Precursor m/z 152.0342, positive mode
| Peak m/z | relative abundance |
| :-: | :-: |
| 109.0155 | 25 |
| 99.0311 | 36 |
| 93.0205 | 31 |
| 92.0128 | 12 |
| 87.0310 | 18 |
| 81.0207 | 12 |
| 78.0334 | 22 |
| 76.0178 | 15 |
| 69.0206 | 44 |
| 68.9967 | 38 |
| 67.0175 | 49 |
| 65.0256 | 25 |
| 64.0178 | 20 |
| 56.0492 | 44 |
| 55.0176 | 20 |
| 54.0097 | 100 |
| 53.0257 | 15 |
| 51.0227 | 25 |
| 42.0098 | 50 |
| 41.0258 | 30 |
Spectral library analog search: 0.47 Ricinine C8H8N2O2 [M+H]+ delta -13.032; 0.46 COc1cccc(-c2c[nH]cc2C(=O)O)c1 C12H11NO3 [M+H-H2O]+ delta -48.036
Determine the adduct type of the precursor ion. [M+H-H2O]+
Mass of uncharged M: 169.0375
Proposed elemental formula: C7H7NO4
Formula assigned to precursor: C7H6NO3+
Note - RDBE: 5
Compound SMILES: COc1cc[nH]c(=O)c1C(=O)O
Instrument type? Orbitrap ID-X
Collision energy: 60% (normalized)
